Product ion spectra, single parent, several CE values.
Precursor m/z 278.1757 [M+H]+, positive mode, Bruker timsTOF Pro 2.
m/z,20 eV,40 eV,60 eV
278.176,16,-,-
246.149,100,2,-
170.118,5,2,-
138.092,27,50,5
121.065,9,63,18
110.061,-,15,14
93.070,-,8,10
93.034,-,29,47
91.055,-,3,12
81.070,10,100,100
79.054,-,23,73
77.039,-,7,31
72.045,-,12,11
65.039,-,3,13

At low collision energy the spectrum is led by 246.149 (C15H20NO2+); at high energy, 81.070 (C6H9+) takes over.
Fragments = 246.149 C15H20NO2+; 138.092 C8H12NO+; 121.065 C8H9O+; 110.061 C6H8NO+; 93.070 C7H9+; 93.034 C6H5O+; 91.055 C7H7+; 81.070 C6H9+
Formula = C16H23NO3
Smiles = COC(=O)C1C2CCC(C2)C1NC(=O)C1CC=CCC1
